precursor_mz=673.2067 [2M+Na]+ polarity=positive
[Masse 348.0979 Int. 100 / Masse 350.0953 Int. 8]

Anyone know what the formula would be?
C16H20ClNO4
Instrument:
Bruker timsTOF Pro 2
Energy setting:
20/40/60 eV combined
CCS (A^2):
241.0
